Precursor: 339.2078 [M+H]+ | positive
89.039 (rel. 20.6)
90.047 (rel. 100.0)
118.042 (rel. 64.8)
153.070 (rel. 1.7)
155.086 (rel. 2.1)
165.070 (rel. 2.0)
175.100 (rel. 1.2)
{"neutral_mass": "338.1994", "candidate_formulas": "C18H27FN2O3 (-0.1 ppm), C19H31O3P (-1.6 ppm), C21H26N2O2 (+3.2 ppm), C14H23FN8O (+7.8 ppm), C15H31ClN2O4 (+9.7 ppm); 28 CHNOPSFCl formulas within 10 ppm", "formula": "C21H26N2O2", "precursor_ion": "C21H27N2O2+", "fragments": "118.042 C8H6O+, 90.047 C7H6+, 89.039 C7H5+", "smiles": "C1CN(C(=O)c2ccc(COc3ccccc3)cc2)CCCN1CC", "instrument": "Bruker timsTOF Pro 2", "collision_energy": "60 eV", "ccs": "191.3"}
